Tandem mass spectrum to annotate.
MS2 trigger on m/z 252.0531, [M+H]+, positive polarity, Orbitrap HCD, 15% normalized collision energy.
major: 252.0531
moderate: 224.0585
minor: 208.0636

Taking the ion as [M+H]+, the neutral mass is 252.0531 - 1.0073 = 251.0458 Da.
Elemental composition C11H10ClN3O2 (-1.3 ppm, RDBE 8), picked from 10 formulas within 5 ppm.
Peak-by-peak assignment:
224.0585 C10H11ClN3O+, loss of carbon monoxide (CO)
208.0636 C10H11ClN3+, loss of carbon dioxide (CO2)
Cleavage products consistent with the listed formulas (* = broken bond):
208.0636 *c1nc(-n2nc(C)cc2C)ccc1Cl
Annotation: c1cc(-n2nc(C)cc2C)nc(C(=O)O)c1Cl, C11H10ClN3O2
